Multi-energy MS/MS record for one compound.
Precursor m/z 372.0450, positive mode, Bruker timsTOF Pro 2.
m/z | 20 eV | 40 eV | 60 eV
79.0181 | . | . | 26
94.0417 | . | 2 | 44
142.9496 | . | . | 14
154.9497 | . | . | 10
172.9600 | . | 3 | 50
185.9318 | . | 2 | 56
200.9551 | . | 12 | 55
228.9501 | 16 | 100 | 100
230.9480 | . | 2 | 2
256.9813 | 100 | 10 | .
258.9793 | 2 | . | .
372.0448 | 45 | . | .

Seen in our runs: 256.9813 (C10H10BrO3+) tops the low-energy scan, 228.9501 (C8H6BrO3+) tops the high-energy scan.
Precursor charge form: [M+H]+
Major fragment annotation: 256.9813 C10H10BrO3+; 228.9501 C8H6BrO3+; 200.9551 C7H6BrO2+; 172.9600 C6H6BrO+; 79.0181 C5H3O+
Which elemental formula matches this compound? C15H18BrNO5
What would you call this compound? 1-(3-bromo-4-ethoxy-5-methoxybenzoyl)pyrrolidine-3-carboxylic acid
Resolved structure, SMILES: CCOc1c(Br)cc(C(=O)N2CCC(C(=O)O)C2)cc1OC
